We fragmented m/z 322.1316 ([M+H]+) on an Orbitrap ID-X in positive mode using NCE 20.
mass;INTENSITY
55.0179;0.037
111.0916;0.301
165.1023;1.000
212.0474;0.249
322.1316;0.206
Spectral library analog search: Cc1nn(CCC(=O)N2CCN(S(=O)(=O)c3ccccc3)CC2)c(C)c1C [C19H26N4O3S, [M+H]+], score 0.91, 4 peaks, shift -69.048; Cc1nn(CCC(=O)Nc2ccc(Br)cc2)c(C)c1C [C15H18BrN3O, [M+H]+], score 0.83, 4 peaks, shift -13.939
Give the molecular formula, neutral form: C16H20ClN3O2
Composition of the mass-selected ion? C16H21ClN3O2+
Substructure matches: amide; methoxy; benzene ring; pyrazole; aryl chloride
Which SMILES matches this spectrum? COc1ccc(Cl)cc1NC(=O)CCn1nc(C)c(C)c1C
